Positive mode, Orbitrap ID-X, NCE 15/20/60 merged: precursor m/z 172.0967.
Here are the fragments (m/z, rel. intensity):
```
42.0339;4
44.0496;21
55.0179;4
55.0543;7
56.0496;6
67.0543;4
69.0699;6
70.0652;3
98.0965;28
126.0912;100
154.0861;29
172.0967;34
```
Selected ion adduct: [M+H]+. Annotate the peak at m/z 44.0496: C2H6N+. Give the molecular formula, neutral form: C8H13NO3. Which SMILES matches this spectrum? O=C(O)CN1CCCCCC1=O.
